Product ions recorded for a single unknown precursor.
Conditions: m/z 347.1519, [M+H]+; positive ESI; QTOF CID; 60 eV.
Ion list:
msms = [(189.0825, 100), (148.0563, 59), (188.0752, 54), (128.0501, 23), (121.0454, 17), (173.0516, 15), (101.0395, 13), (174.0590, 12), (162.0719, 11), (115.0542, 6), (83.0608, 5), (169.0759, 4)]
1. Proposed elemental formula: C17H19FN4O3
2. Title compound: (1s,3s)-3-({[(2-fluorophenyl)(1-methyl-1H-imidazol-2-yl)methyl]carbamoyl}amino)cyclobutane-1-carboxylic acid
3. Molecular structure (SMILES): Cn1ccnc1C(NC(=O)NC1CC(C(=O)O)C1)c1ccccc1F
